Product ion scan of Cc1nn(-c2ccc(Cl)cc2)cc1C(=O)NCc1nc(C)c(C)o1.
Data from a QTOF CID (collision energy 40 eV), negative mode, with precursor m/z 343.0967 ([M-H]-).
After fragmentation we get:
<mz>96.048</mz><i>4</i> <mz>108.047</mz><i>7</i> [C6H6NO-] <mz>140.038</mz><i>6</i> [C9H4N2-] <mz>150.009</mz><i>26</i> <mz>150.013</mz><i>76</i> <mz>175.005</mz><i>7</i> [C9H4ClN2-] <mz>191.039</mz><i>100</i> [C10H8ClN2-] <mz>205.017</mz><i>9</i> [C10H6ClN2O-] <mz>205.040</mz><i>6</i> <mz>325.087</mz><i>4</i> [C17H14ClN4O-]
